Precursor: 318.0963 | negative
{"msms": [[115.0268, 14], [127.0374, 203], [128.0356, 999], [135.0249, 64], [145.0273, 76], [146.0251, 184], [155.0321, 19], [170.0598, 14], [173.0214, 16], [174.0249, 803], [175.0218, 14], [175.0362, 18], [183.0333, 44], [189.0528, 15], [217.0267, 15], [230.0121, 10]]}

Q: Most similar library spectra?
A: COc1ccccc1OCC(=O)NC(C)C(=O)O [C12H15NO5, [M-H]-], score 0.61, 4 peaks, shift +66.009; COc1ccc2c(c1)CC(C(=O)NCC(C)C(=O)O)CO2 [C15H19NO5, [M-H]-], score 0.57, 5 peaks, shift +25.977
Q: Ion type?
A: [M-H]-
Q: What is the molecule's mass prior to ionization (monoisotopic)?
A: 319.1031
Q: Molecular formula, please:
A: C14H16F3NO4
Q: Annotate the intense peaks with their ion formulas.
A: 145.0273 C7H4F3-; 128.0356 C5H6NO3-
Q: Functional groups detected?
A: amide; alcohol; methoxy; benzene ring; trifluoromethyl
Q: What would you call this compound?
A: rac-N-[(3R,4R)-4-hydroxyoxolan-3-yl]-2-methoxy-2-[2-(trifluoromethyl)phenyl]acetamide
Q: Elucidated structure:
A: COC(C(=O)NC1COCC1O)c1ccccc1C(F)(F)F
Q: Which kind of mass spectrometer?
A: Bruker timsTOF Pro 2
Q: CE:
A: 40 eV
Q: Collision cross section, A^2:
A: 166.4
